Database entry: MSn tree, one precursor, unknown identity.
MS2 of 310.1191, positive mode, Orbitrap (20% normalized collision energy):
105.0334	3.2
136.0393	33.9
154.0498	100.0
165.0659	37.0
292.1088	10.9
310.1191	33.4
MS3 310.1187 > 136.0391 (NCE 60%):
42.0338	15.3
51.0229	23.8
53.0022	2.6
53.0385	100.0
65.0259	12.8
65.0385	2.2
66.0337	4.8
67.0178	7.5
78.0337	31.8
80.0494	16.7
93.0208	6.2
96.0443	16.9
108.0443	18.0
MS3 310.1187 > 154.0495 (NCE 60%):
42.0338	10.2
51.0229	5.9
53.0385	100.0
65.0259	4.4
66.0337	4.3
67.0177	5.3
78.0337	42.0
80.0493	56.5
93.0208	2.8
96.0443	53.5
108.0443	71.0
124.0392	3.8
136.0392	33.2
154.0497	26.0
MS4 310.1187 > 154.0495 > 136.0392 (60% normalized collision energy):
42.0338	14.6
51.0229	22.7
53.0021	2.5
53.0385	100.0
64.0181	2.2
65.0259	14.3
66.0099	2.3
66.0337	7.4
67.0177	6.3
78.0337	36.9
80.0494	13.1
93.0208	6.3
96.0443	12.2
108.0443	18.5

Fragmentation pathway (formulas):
C17H16N3O3+ -(C10H10N2O)-> C7H6NO2+
What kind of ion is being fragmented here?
[M+H]+
What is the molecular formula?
C17H15N3O3
SMILES:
Cn1cccc(C(=O)NCc2cc(-c3ccccc3)on2)c1=O
